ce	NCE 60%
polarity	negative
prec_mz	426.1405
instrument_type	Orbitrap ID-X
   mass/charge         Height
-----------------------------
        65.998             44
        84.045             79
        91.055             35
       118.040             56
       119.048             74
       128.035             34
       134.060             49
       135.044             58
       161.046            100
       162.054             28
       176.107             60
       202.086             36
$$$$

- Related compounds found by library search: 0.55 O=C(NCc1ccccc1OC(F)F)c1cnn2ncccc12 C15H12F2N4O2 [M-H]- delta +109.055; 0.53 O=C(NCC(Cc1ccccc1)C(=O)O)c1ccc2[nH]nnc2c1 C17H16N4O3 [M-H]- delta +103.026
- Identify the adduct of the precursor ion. [M-H]-
- Mass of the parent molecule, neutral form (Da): 427.1492
- Best-fit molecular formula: C20H21N5O6
- MS2 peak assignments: 202.086 C12H12NO2-; 176.107 C11H14NO-; 134.060 C8H8NO-; 119.048 C6H5N3-; 118.040 C6H4N3-; 91.055 C7H7-; 84.045 C4H6NO-; 65.998 C3NO-
- Compound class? Amino acids, peptides, and analogues
- Propose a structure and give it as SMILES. Nc1nc(=O)c2c(CCc3ccc(C(=O)NC(CCC(=O)O)C(=O)O)cc3)c[nH]c2[nH]1
